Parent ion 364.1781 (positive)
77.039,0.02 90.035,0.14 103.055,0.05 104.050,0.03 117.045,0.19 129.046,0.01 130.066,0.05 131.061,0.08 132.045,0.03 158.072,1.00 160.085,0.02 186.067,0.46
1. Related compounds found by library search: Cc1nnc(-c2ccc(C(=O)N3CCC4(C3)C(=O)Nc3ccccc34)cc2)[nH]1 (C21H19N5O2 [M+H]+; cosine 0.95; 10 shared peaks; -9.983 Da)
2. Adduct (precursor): [M+H]+
3. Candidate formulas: C11H23FN9O2P (+3.3 ppm), C20H21N5O2 (+3.6 ppm), C20H29NOS2 (+4.9 ppm), C10H27F2N7OS2 (+6.0 ppm), C15H19F2N9 (-6.4 ppm); 52 CHNOPSFCl formulas within 10 ppm
4. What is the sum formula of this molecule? C20H21N5O2
5. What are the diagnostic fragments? 77.039 = phenyl
6. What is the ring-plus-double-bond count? 13
7. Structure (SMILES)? Cc1nnc(-c2ccc(C(=O)Nc3ccc(CC(=O)N(C)C)cc3)cc2)[nH]1
8. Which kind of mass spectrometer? Bruker timsTOF Pro 2
9. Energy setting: 60 eV
